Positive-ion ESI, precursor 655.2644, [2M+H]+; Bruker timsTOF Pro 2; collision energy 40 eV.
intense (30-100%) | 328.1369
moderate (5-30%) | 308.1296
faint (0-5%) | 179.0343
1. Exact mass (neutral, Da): 327.1282
2. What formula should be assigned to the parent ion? C32H39F4N2O8+
3. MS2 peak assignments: 308.1296 C16H19FNO4+; 179.0343 C9H7O4+
4. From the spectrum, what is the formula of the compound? C16H19F2NO4
5. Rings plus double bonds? 7
6. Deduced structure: c1(C(=O)N(C)C2CCC(F)(F)CC2)ccc(OCC(=O)O)cc1
